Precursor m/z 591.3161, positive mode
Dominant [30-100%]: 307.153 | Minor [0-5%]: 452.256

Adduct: [2M+Na]+
Formula: C16H20N4O
Precursor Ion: C32H40N8NaO2+
Fragments: 307.153 C16H20N4NaO+
Instrument: Bruker timsTOF Pro 2
Collision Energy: 20 eV
Ccs: 249.6
